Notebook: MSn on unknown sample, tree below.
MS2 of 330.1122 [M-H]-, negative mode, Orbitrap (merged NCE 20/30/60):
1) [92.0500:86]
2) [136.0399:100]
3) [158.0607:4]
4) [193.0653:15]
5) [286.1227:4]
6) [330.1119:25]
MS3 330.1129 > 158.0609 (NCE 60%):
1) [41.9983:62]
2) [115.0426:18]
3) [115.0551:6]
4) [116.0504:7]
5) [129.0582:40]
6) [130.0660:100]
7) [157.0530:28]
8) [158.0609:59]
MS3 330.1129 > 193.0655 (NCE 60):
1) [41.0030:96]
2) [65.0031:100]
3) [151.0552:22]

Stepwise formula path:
C21H16NO3- -(C11H8O2)-> C10H8NO-
C21H16NO3- -(C7H7NO2)-> C14H9O-
1. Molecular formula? C21H17NO3
2. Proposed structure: CC(=CC(=O)Nc1ccccc1C(=O)O)c1ccc2ccccc2c1
